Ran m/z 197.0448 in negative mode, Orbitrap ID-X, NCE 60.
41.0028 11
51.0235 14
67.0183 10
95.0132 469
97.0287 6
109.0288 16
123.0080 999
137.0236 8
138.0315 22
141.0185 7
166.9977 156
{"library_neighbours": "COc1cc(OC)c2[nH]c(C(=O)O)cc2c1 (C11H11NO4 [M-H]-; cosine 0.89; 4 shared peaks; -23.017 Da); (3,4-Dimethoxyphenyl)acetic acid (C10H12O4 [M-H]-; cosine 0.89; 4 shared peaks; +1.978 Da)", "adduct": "[M-H]-", "candidate_formulas": "C7H12F2O2S (-2.7 ppm), C10H11FOS (+3.1 ppm), C9H10O5 (-3.8 ppm), C5H6F4N4 (-4.0 ppm)", "formula": "C9H10O5", "groups": "carboxylic acid, phenol, methoxy, benzene ring", "name": "2-Hydroxy-3,4-dimethoxybenzoic acid", "smiles": "COc1ccc(C(=O)O)c(O)c1OC"}
